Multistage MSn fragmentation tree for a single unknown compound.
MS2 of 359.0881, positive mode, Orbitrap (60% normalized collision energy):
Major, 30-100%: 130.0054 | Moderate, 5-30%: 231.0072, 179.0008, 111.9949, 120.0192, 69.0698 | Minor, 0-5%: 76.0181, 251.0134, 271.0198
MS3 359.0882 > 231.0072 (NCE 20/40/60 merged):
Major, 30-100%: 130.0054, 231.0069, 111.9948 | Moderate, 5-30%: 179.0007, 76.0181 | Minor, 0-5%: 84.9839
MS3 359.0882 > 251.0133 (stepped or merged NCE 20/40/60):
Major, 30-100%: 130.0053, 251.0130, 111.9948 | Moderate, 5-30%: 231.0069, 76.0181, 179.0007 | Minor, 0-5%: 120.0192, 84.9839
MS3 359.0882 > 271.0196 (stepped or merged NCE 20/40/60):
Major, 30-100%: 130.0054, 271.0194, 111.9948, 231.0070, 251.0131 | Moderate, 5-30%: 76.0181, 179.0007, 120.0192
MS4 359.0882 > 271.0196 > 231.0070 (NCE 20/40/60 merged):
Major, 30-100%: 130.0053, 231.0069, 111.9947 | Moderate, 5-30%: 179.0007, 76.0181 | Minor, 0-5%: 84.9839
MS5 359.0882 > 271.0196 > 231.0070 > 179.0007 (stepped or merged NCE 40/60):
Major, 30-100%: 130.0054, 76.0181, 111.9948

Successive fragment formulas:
C15H15ClF3N4O+ -(C5H11F3)-> C10H4ClN4O+
C15H15ClF3N4O+ -(C5H10F2)-> C10H5ClFN4O+
C15H15ClF3N4O+ -(C5H9F)-> C10H6ClF2N4O+ -(F2H2)-> C10H4ClN4O+ -(C2N2)-> C8H4ClN2O+
Adduct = [M+H]+
Formula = C15H14ClF3N4O
Smiles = O=C(NC1CCCC1)c1cnn(-c2ncccc2Cl)c1C(F)(F)F
